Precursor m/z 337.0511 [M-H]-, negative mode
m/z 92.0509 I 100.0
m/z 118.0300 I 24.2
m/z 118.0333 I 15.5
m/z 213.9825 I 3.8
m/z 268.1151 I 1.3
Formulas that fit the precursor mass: C16H16Cl2N2O2 (-1.5 ppm), C9H13Cl2FN8O (+3.1 ppm), C12H11ClF4N4O (+7.8 ppm); 122 CHNOPSFCl formulas within 10 ppm
Anyone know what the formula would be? C16H16Cl2N2O2
Structural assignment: O=C(Cc1cccnc1)N(CCO)Cc1ccc(Cl)c(Cl)c1
Known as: N-[(3,4-dichlorophenyl)methyl]-N-(2-hydroxyethyl)-2-(pyridin-3-yl)acetamide
Instrument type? Bruker timsTOF Pro 2
CE: 40 eV
CCS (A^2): 181.5
